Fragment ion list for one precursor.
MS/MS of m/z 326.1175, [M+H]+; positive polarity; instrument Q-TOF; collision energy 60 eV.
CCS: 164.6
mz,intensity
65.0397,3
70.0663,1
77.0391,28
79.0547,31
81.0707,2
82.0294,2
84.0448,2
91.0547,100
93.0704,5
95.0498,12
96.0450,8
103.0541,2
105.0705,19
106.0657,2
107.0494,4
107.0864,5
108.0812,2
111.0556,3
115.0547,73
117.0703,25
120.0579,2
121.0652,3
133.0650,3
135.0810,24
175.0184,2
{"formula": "C14H19N3O4S", "name": "N-[(3-methyl-1,2-oxazol-5-yl)methyl]-2-(5-methylfuran-2-yl)pyrrolidine-1-sulfonamide", "smiles": "Cc1cc(CNS(=O)(=O)N2CCCC2c2ccc(C)o2)on1"}
